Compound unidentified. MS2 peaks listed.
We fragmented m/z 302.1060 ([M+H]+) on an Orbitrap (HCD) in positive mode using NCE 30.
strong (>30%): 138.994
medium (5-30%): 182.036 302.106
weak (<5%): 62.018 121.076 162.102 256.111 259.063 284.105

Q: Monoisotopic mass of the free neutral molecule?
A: 301.0982
Q: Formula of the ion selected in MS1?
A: C16H17ClN3O+
Q: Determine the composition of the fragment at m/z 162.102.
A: C9H12N3+
Q: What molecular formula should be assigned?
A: C16H16ClN3O
Q: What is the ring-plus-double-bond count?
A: 10
Q: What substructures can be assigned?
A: amide, benzene ring, pyridine, piperazine, aryl chloride
Q: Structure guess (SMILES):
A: O=C(c1ccccc1Cl)N1CCN(c2ccccn2)CC1
Q: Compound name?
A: 1-(2-chlorobenzoyl)-4-(2-pyridinyl)piperazine
